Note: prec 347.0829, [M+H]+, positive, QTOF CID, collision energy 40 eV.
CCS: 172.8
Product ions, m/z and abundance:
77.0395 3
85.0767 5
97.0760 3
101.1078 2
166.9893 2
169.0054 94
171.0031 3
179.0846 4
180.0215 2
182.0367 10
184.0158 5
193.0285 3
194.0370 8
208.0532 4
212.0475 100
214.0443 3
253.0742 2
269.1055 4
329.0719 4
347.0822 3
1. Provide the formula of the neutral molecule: C14H19ClN2O4S
2. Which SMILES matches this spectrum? CC1CN(Cc2c(Cl)cccc2C(=O)O)CCN1S(C)(=O)=O
3. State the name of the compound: 3-chloro-2-{[(3R)-4-methanesulfonyl-3-methylpiperazin-1-yl]methyl}benzoic acid
